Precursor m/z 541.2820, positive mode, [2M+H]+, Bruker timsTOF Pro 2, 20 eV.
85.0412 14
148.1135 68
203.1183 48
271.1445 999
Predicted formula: C16H18N2O2
Which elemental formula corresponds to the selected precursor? C32H37N4O4+
For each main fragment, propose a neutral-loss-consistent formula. 271.1445 C16H19N2O2+, 203.1183 C12H15N2O+, 148.1135 C10H14N+
Enter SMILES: O=C(NCc1ccco1)NCC1(c2ccccc2)CC1
